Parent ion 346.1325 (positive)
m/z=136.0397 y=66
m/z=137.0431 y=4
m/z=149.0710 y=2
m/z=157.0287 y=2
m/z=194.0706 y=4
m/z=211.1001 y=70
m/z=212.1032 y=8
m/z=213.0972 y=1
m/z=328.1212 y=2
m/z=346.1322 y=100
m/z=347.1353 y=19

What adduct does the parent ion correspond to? [M+H]+. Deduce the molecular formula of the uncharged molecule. C18H20ClN3O2. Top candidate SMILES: Cc1cc(=O)[nH]cc1C(=O)NCC1CCN(c2ccc(Cl)cc2)C1. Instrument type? Bruker timsTOF Pro 2. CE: 20 eV. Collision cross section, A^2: 184.3.
